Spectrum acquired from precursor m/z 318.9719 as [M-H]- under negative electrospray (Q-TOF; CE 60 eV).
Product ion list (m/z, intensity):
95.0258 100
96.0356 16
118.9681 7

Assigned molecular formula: C11H10Cl2N2O3S
Annotate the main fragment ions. 95.0258 C4H3N2O-
Groups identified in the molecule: sulfone; benzene ring; aryl chloride
Common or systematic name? 5-{[(2,4-dichlorophenyl)methanesulfonyl]methyl}-3-methyl-1,2,4-oxadiazole
Enter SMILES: S(=O)(=O)(Cc1nc(C)no1)Cc1ccc(Cl)cc1Cl
